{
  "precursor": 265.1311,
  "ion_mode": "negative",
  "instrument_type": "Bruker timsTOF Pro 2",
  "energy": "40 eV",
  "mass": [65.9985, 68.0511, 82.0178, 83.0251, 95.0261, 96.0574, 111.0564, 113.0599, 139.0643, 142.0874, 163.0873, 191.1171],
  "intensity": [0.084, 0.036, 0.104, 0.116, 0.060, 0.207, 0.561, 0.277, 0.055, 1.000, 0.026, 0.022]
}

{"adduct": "[M-H]-", "neutral_mass": "266.1379", "precursor_ion": "C12H17N4O3-", "fragments": "142.0874 C7H12NO2-; 139.0643 C5H7N4O-; 113.0599 C6H9O2-; 96.0574 C4H6N3-; 95.0261 C4H3N2O-; 68.0511 C4H6N-; 65.9985 C3NO-", "formula": "C12H18N4O3", "rdbe": "6", "groups": "carboxylic acid, amide", "smiles": "CCn1cc(C(=O)NCC(CC2CC2)C(=O)O)nn1", "name": "2-(cyclopropylmethyl)-3-[(1-ethyl-1H-1,2,3-triazol-4-yl)formamido]propanoic acid"}
